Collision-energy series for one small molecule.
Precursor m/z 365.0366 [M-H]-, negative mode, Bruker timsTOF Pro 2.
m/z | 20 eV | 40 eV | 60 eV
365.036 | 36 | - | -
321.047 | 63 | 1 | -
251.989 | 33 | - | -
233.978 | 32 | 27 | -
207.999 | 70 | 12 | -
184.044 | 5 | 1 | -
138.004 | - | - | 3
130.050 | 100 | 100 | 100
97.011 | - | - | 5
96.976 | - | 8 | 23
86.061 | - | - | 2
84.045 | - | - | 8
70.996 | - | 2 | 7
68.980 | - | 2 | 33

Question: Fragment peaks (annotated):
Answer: 321.047 C15H14ClN2O2S-; 233.978 C11H5ClNOS-; 207.999 C10H7ClNS-; 130.050 C5H8NO3-; 68.980 C3HS-
Question: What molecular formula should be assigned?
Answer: C16H15ClN2O4S
Question: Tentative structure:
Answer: O=C(O)C1COCCN1C(=O)Cc1csc(-c2ccc(Cl)cc2)n1
